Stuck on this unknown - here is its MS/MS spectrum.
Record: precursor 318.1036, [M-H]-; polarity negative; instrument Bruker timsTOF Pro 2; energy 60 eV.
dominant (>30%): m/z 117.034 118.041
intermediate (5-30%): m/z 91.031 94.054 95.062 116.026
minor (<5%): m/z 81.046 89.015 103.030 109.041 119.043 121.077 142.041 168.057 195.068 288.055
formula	C14H17N5O2S
smiles	c1(C)nn(C(C)C)c(C)c1S(=O)(=O)Nc1ccnc(C#N)c1
name	N-(2-cyanopyridin-4-yl)-3,5-dimethyl-1-(propan-2-yl)-1H-pyrazole-4-sulfonamide
